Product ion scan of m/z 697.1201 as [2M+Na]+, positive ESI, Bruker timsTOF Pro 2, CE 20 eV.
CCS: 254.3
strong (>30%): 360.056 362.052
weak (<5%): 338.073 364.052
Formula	C15H16ClN3O2S
Rdbe	9
